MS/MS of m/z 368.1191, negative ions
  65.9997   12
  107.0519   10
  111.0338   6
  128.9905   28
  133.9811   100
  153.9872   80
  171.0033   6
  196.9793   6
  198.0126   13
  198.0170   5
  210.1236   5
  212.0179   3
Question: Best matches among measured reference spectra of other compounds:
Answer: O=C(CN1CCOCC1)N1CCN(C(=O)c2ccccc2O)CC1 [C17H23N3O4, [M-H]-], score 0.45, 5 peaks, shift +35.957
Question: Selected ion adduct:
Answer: [M-H]-
Question: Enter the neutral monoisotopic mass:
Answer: 369.1255
Question: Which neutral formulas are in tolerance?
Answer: C26H15N3 (-0.6 ppm), C9H19F4N5O6 (-2.1 ppm), C17H21ClFN3O3 (+2.2 ppm), C25H20ClN (-5.6 ppm); 94 CHNOPSFCl formulas within 10 ppm
Question: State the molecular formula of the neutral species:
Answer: C17H21ClFN3O3
Question: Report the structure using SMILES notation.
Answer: O=C(NC1CC(=O)N(CCN2CCOCC2)C1)c1cc(F)cc(Cl)c1
Question: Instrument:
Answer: Bruker timsTOF Pro 2
Question: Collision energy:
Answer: 60 eV
Question: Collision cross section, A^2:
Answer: 189.5
